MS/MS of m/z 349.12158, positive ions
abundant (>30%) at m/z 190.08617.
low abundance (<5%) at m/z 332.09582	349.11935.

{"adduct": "[M+NH4]+", "formula": "C17H17NO4S", "groups": "ester, amide, ketone, benzene ring, thiophene", "smiles": "CCC(=O)Nc1cc(C(=O)OCC(=O)c2cccs2)ccc1C", "instrument": "Orbitrap ID-X", "collision_energy": "NCE 20"}
